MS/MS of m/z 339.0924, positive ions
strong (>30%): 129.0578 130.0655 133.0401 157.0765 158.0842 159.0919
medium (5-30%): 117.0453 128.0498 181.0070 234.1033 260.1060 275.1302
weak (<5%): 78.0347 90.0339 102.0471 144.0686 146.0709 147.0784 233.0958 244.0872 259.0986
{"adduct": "[M+H]+", "candidate_formulas": "C17H14N4O2S (+4.1 ppm), C16H16ClFN2O3 (+5.3 ppm), C9H18N6O4S2 (+6.0 ppm); 99 CHNOPSFCl formulas within 10 ppm", "formula": "C17H14N4O2S", "fragments": "159.0919 C10H11N2+, 158.0842 C10H10N2+, 157.0765 C10H9N2+, 130.0655 C9H8N+, 129.0578 C9H7N+", "smiles": "c12ncccc1c(S(=O)(=O)N(C)c1ccc3ccccc3n1)c[nH]2", "instrument": "Bruker timsTOF Pro 2", "collision_energy": "40 eV"}
